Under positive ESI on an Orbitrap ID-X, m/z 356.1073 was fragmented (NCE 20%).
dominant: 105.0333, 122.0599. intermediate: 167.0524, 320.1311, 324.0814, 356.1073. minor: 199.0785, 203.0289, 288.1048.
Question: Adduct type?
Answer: [M+H]+
Question: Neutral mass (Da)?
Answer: 355.1009
Question: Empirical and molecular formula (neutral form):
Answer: C17H22ClNO3S
Question: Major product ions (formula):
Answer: 324.0814 C16H19ClNO2S+, 122.0599 C7H8NO+, 105.0333 C7H5O+
Question: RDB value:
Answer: 7
Question: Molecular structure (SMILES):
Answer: COC(=O)CCCCC1SCC(NC(=O)c2ccccc2)C1Cl
Question: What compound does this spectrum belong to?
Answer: methyl 5-(4-benzamido-3-chlorothiolan-2-yl)pentanoate
